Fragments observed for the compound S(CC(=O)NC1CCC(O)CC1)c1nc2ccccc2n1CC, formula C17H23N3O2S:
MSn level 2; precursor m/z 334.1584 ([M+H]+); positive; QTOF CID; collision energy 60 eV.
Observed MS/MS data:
+++ (> 30 %): 119.061 [C7H7N2+] 150.025 [C7H6N2S+] 157.077 163.033 [C8H7N2S+] 177.048 [C9H9N2S+] 191.064 [C10H11N2S+]
++ (5–30 %): 79.054 [C6H7+] 81.070 [C6H9+] 131.061 [C8H7N2+] 132.068 [C8H8N2+] 144.068 [C9H8N2+] 175.033 [C9H7N2S+]
